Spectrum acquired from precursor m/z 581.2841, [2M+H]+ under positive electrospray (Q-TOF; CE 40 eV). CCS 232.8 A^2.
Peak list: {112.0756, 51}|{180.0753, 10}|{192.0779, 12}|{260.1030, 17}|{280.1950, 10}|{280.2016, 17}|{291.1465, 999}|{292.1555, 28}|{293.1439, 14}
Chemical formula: C14H18N4O3
Peak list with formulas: 291.1465 C14H19N4O3+; 112.0756 C6H10NO+
Putative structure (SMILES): CN1C(=O)CCC1CNC(=O)c1cc(=O)[nH]c(C2CC2)n1
